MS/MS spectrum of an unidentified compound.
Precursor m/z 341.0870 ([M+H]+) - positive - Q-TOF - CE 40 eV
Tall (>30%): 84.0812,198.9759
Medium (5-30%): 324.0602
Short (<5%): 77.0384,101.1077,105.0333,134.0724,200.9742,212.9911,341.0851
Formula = C15H21BrN2O2
Smiles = COc1ccc(CCC(=O)N2CCCC2CN)cc1Br
